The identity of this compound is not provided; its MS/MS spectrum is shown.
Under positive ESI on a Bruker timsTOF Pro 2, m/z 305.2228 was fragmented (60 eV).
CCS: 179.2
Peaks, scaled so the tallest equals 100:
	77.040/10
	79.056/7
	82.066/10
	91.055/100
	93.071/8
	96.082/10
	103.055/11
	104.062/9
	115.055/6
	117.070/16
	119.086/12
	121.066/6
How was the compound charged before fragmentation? [M+H]+. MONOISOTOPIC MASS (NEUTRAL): 304.2151. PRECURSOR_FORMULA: C18H29N2O2+. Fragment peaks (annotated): 119.086 C9H11+, 117.070 C9H9+, 104.062 C8H8+, 103.055 C8H7+, 96.082 C6H10N+, 91.055 C7H7+, 82.066 C5H8N+, 77.040 C6H5+. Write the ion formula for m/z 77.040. C6H5+. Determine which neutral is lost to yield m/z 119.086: C9H18N2O2. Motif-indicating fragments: 91.055 = benzyl/tropylium, 77.040 = phenyl. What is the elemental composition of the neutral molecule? C18H28N2O2. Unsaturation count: 6. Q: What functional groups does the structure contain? amide, primary amine, benzene ring, piperidine. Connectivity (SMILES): CC(Oc1cccc(C(C)C)c1)C(=O)N1CCC(N)CC1C. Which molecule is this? 1-(4-amino-2-methylpiperidin-1-yl)-2-[3-(propan-2-yl)phenoxy]propan-1-one.
